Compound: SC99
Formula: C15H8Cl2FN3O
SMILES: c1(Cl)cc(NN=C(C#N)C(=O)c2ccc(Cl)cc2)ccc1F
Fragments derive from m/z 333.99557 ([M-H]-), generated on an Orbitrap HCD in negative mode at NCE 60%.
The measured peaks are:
ProductMz,Intensity,Annotation
41.99812,29,
65.99809,33,C3NO-
111.00041,54,C6H4Cl-
133.02055,36,C7H2FN2-
134.00458,26,
149.00363,41,C8H4ClN-
168.99739,37,C7H3ClFN2-
169.98137,100,
